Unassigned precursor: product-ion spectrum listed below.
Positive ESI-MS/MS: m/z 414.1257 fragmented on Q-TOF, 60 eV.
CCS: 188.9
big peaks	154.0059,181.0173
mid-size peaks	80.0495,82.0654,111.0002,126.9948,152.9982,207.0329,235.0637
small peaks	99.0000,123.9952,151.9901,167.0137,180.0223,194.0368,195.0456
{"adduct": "[M+H]+", "formula": "C18H24ClN3O4S", "smiles": "Clc1ccc2onc(N3CCC(C(=O)NCC(C)(C)S(C)(=O)=O)CC3)c2c1"}
